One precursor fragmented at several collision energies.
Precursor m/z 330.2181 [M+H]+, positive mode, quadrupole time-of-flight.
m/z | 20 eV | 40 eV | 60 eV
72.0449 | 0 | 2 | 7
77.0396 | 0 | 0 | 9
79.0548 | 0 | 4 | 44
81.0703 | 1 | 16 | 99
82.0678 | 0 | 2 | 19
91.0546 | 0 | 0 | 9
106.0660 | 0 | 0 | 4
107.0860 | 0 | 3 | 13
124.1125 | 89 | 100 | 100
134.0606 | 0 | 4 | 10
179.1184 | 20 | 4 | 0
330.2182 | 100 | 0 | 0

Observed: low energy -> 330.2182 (C19H28N3O2+) base peak; high energy -> 124.1125 (C8H14N+) base peak.
Question: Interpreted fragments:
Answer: 179.1184 C10H15N2O+, 134.0606 C8H8NO+, 124.1125 C8H14N+, 107.0860 C8H11+, 81.0703 C6H9+, 79.0548 C6H7+
Question: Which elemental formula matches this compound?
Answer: C19H27N3O2
Question: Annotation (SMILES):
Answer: Cc1cc(NC(=O)C2CC3CCCCC3N2)ccc1C(=O)N(C)C
